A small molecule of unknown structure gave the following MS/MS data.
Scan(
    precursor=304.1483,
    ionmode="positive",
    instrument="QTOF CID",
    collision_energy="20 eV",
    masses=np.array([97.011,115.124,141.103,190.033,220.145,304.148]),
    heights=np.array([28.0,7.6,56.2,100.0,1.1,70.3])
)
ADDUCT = [M+H]+
FORMULA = C16H21N3OS
NAME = methyl[(1-{1-[(thiophen-2-yl)methyl]-1H-pyrrole-2-carbonyl}pyrrolidin-3-yl)methyl]amine
SMILES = CNCC1CCN(C(=O)c2cccn2Cc2cccs2)C1
